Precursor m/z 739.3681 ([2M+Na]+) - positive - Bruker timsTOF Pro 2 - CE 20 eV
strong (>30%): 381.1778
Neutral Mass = 358.1893
Formula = C20H26N2O4
Fragments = 381.1778 C20H26N2NaO4+
